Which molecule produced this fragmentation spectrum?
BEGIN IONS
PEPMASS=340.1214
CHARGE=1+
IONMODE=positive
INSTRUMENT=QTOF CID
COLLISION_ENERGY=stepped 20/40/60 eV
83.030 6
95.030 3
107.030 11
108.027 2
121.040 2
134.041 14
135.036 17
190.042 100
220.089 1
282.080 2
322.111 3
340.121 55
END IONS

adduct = [M+H]+
formula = C17H14FN5O2
smiles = n1c(C(=O)N2CC(C)Oc3ncccc32)cnn1-c1ccc(F)cc1
